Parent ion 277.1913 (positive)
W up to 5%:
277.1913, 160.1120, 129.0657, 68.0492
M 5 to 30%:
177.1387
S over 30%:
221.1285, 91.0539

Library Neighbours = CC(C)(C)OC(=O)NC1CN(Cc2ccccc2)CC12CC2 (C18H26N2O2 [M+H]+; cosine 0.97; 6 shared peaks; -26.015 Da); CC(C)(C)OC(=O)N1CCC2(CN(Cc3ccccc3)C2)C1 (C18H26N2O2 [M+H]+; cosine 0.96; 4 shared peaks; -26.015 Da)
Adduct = [M+H]+
Formula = C16H24N2O2
Precursor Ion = C16H25N2O2+
Fragments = 221.1285 C12H17N2O2+; 177.1387 C11H17N2+; 91.0539 C7H7+
Smiles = CC(C)(C)OC(=O)NC1CCN(Cc2ccccc2)C1
Instrument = Orbitrap ID-X
Collision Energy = merged NCE 15/20/30/60
